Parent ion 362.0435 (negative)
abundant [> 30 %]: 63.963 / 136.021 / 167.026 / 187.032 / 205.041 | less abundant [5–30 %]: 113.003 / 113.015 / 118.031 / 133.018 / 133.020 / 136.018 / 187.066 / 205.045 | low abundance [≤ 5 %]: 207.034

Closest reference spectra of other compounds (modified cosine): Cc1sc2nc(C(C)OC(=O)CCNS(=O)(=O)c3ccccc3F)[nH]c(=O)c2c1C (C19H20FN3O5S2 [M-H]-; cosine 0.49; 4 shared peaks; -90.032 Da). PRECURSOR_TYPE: [M-H]-. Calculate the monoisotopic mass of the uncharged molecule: 363.0501. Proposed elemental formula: C13H12F3N3O4S. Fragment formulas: 187.066 C11H8FN2-; 187.032 C10H4FN2O-; 167.026 C10H3N2O-; 133.020 C7H2FN2-; 63.963 O2S-. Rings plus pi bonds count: 8. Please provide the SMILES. CN1CCC(c2nc(-c3cc(OC(F)F)ccc3F)no2)S1(=O)=O. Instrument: Bruker timsTOF Pro 2. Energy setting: 60 eV. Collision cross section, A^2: 179.0.
